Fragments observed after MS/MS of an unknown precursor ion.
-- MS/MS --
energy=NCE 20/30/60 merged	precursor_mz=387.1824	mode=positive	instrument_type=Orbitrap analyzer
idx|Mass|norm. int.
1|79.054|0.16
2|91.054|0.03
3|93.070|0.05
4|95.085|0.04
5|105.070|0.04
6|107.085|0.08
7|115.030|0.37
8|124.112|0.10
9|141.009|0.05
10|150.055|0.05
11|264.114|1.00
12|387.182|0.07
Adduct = [M+H]+
Formula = C20H23FN4O3
Smiles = COc1cccc(NC(=O)N2CC3CCCC3(COc3ncc(F)cn3)C2)c1
